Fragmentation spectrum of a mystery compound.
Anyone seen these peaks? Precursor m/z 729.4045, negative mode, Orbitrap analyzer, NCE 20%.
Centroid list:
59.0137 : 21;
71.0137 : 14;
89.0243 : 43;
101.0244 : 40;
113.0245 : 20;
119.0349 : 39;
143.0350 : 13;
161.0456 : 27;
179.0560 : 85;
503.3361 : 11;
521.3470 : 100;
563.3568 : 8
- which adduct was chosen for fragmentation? [M+HCOO]-
- Calculate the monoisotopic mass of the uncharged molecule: 684.4085
- Elemental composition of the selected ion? C37H61O14-
- MS2 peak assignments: 521.3470 C30H49O7-; 179.0560 C6H11O6-; 161.0456 C6H9O5-; 119.0349 C4H7O4-; 113.0245 C5H5O3-; 101.0244 C4H5O3-; 89.0243 C3H5O3-; 59.0137 C2H3O2-
- Any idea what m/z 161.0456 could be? C6H9O5-
- Neutral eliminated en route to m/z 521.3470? C7H12O7
- Are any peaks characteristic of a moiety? 113.0245 = hexuronic-acid or hexose ring fragment, 59.0137 = acetate or sugar cross-ring ion
- Composition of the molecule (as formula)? C36H60O12
- Ring/double-bond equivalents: 7
- Assign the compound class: Terpene glycosides
- Identify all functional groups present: ester; alcohol; glycoside; steroid-type tetracycle
- Tentative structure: CC(CC(O)C(O)C(C)(C)O)C1CCC2(C)C3CCC4C(C)(C(=O)OC5OC(CO)C(O)C(O)C5O)C(O)CC(O)C45CC35CCC12C
